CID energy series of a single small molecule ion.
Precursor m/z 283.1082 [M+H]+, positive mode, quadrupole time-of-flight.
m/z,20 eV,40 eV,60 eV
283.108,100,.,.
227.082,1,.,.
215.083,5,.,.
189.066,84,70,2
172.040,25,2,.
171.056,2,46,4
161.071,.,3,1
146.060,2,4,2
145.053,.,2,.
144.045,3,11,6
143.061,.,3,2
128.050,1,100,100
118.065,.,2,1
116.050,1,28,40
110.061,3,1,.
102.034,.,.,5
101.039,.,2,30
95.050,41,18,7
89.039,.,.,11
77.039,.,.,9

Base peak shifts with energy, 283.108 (C16H15N2O3+) first, then 128.050 (C9H6N+) at the top of the ramp.
fragments	189.066 C10H9N2O2+, 172.040 C10H6NO2+, 171.056 C10H7N2O+, 144.045 C9H6NO+, 128.050 C9H6N+, 116.050 C8H6N+, 95.050 C6H7O+
formula	C16H14N2O3
smiles	CC(NC(=O)c1cc(O)nc2ccccc12)c1ccco1
